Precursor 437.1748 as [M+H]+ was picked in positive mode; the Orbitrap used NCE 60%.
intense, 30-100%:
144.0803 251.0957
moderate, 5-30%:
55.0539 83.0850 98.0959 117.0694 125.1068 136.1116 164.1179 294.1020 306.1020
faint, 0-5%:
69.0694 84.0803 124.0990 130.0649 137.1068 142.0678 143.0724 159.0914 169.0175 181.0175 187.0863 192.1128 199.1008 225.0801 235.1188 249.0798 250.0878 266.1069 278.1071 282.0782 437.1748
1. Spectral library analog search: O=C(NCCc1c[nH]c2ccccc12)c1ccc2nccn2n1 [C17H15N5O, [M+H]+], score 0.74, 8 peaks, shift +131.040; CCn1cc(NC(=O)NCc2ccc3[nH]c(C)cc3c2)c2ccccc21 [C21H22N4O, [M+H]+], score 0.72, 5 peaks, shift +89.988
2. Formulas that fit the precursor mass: C22H24N6O2S (-1.4 ppm), C24H24F4O3 (+3.1 ppm), C18H26F2N2O8 (+4.1 ppm); 105 CHNOPSFCl formulas within 5 ppm
3. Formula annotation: C22H24N6O2S
4. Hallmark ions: 130.0649 = indolylmethyl (quinolinium); 84.0803 = tetrahydropyridinium (piperidine type)
5. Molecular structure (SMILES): CC1CCCN(c2nn3c(C(=O)NCCc4c[nH]c5ccccc45)cc(=O)nc3s2)C1
